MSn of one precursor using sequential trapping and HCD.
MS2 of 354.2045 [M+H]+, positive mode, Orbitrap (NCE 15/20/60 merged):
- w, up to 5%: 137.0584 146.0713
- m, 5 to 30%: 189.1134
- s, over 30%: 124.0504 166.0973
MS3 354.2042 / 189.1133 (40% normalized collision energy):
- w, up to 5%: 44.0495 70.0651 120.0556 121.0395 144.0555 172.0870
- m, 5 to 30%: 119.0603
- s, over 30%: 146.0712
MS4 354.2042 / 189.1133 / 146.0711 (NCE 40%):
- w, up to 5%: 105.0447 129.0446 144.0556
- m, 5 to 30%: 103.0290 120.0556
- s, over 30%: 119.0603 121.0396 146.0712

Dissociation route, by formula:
C18H24N7O+, minus C8H11N3O gives C10H13N4+, minus C2H5N gives C8H8N3+
{"formula": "C18H23N7O", "smiles": "CCCc1cc(NC(=O)N2CCN(c3ccc(C#N)cn3)CC2)n(C)n1"}
